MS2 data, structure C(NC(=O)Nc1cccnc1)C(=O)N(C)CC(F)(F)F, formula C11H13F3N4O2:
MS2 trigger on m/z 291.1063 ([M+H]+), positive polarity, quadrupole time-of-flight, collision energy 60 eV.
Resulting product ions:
mz|intensity|Annotation
66.0339|4.7|C4H4N+
78.0341|13.3|C5H4N+
93.0448|8.2|C5H5N2+
94.0284|5.8|
114.0531|3.3|C3H7F3N+
121.0402|100.0|
